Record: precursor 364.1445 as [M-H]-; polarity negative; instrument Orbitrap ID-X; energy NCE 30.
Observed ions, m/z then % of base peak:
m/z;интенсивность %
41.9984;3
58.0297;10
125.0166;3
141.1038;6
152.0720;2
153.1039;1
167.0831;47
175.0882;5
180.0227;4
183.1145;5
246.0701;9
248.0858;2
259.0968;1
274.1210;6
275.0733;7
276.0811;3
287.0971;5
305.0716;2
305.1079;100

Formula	C18H24ClN3O3
Smiles	CNC(=O)C1(NC(=O)CC(NC(C)=O)c2ccc(Cl)cc2)CCCC1
